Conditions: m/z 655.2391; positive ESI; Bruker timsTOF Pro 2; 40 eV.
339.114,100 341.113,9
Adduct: [2M+Na]+
Formula: C17H20N2O2S
Fragments: 339.114 C17H20N2NaO2S+
